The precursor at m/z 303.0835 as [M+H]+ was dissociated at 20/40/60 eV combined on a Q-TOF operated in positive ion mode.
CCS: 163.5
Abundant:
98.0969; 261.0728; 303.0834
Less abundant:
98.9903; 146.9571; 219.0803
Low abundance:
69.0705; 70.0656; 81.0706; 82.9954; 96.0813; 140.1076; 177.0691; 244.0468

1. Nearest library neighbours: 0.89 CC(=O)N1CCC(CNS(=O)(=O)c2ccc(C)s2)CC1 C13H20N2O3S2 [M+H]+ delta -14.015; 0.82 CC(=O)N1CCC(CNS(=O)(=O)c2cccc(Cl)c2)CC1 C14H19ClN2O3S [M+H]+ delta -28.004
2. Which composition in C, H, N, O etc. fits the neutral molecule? C12H18N2O3S2
3. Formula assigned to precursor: C12H19N2O3S2+
4. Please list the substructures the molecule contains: amide, sulfonamide, piperidine, thiophene
5. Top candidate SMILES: CC(=O)N1CCC(CNS(=O)(=O)c2cccs2)CC1
